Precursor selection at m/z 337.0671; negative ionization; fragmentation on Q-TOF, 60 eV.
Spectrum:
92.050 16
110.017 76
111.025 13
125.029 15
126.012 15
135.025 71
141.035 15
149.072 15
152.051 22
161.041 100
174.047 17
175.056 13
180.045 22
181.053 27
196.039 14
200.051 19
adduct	[M-H]-
formula	C15H15FN2O4S
groups	amide; methoxy; aniline nitrogen; sulfonamide; benzene ring; aryl fluoride
smiles	CNC(=O)c1cccc(NS(=O)(=O)c2ccc(OC)cc2F)c1
